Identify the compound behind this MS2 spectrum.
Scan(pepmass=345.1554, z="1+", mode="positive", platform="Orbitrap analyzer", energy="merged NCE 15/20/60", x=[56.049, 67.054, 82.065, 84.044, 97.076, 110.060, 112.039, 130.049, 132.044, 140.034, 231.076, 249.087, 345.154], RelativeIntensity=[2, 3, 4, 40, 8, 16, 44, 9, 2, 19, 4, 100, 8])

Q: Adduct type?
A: [M+H]+
Q: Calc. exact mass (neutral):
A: 344.1485
Q: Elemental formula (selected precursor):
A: C17H21N4O4+
Q: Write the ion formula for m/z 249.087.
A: C12H13N2O4+
Q: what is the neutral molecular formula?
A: C17H20N4O4
Q: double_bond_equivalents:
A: 10
Q: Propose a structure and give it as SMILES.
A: O=C1CCC(=O)N1CC(=O)NCC(c1ccco1)n1nc(C)cc1C
